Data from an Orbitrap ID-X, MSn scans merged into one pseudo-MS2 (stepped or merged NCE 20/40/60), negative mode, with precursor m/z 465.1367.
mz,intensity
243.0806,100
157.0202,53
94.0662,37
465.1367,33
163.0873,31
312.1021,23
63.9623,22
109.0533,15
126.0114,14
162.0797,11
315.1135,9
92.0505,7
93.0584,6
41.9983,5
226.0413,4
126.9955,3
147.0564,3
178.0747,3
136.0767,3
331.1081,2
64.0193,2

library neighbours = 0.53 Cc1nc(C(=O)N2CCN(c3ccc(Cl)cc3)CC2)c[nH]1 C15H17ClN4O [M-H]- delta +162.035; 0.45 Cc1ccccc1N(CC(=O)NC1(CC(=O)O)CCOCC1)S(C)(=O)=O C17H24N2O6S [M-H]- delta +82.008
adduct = [M-H]-
formula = C21H27ClN4O4S
smiles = Cc1[nH]c(C(=O)N2CCN(c3cccc(Cl)c3)CC2)c(C)c1S(=O)(=O)N1CCOCC1
name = 4-({5-[4-(3-CHLOROPHENYL)PIPERAZINE-1-CARBONYL]-2,4-DIMETHYL-1H-PYRROL-3-YL}SULFONYL)MORPHOLINE
